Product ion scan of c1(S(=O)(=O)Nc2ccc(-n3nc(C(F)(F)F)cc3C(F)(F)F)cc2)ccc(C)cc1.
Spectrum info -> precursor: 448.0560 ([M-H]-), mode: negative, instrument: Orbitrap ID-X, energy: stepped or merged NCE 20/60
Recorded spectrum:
peaks <- data.frame(mz = c(448.0542, 155.0167, 267.0228, 63.9620, 224.0434, 293.0385, 203.0042, 107.0497, 294.0457, 254.0333, 251.0063, 198.0407, 274.0397, 91.0549, 252.0175, 253.0231, 315.0999, 266.0278, 401.0385),
  intensity = c(100, 22, 14, 12, 8, 8, 6, 6, 6, 4, 4, 4, 4, 3, 3, 3, 3, 3, 2),
  ion = c("C18H12F6N3O2S-", "C7H7O2S-", NA, "O2S-", "C10H5F3N3-", NA, "C5HF6N2-", NA, "C11H6F6N3-", "C11H4F4N3-", NA, NA, "C11H5F5N3-", "C7H7-", NA, NA, NA, NA, "C17H10F5N2O2S-"))
